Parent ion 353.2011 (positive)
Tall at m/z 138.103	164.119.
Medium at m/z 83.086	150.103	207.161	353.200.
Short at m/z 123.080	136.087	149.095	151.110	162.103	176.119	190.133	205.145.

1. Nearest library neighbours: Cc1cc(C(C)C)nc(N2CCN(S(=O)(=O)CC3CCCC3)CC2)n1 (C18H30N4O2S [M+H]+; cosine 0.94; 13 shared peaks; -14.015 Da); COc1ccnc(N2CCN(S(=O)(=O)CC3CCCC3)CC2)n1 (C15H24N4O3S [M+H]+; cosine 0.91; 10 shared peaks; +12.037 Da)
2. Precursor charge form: [M+H]+
3. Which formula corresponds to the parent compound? C17H28N4O2S
4. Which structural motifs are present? sulfonamide, piperazine, pyrimidine
5. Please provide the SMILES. CC(C)c1ccnc(N2CCN(S(=O)(=O)CC3CCCC3)CC2)n1
6. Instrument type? Bruker timsTOF Pro 2
7. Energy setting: 40 eV
8. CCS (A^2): 184.2
